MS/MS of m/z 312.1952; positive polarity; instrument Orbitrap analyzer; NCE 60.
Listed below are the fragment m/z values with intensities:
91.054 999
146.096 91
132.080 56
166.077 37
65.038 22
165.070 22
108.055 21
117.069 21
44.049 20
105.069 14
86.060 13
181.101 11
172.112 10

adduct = [M+H]+
fragments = 146.096 C10H12N+; 132.080 C9H10N+; 91.054 C7H7+
diagnostic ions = 91.054 = benzyl/tropylium
formula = C20H25NO2
groups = carboxylic acid; tertiary amine; benzene ring
smiles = CC(C)CC(C(=O)O)N(Cc1ccccc1)Cc1ccccc1
name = N,N-dibenzylleucine
